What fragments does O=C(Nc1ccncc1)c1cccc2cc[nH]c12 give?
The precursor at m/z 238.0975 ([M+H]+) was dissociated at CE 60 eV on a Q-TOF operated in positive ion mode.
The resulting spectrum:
Mass;I;assignment
116.050;999;C8H6N+
89.039;827;
95.061;805;C5H7N2+
78.034;114;C5H4N+
90.034;29;
144.045;20;C9H6NO+
